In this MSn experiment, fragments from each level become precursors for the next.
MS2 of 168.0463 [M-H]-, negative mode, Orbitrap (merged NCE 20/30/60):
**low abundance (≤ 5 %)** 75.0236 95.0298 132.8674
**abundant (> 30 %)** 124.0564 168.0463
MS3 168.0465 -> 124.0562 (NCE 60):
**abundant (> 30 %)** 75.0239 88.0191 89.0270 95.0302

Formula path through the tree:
C8H7FNO2- -(CO2)-> C7H7FN-
Formula: C8H8FNO2
Smiles: O=C(O)CNc1cccc(F)c1
